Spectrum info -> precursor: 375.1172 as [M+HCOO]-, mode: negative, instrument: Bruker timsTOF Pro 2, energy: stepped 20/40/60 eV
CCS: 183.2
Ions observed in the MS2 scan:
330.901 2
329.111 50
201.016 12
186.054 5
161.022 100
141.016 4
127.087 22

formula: C15H17F3N2O3
smiles: CC1CN(C(=O)COc2cccc(C(F)(F)F)c2)CC1C(N)=O
